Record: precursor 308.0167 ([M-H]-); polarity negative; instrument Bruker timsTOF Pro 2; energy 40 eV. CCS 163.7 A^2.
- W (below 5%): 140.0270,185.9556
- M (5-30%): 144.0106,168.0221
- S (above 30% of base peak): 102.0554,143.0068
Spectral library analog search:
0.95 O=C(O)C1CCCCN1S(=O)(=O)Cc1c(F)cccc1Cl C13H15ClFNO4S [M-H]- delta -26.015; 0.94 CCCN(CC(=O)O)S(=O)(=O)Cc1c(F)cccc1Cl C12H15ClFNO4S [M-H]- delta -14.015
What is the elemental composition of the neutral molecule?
C11H13ClFNO4S
PRECURSOR_FORMULA:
C11H12ClFNO4S-
How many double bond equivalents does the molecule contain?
5
Molecular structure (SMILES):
CC(C(=O)O)N(C)S(=O)(=O)Cc1c(F)cccc1Cl
